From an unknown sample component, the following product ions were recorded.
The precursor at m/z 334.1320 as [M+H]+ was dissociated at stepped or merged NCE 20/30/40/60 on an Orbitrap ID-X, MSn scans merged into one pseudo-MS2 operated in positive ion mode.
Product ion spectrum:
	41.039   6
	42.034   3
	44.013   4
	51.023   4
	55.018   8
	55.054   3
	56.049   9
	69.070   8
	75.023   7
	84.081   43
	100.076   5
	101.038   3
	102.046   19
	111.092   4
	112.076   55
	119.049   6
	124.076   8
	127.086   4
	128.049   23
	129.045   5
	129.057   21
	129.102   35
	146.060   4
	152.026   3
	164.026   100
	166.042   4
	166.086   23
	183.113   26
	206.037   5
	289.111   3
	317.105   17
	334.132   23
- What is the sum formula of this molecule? C17H20ClN3O2
- Identify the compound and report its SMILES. NC(=O)C1CCCN(C(=O)CCn2ccc3cc(Cl)ccc32)C1
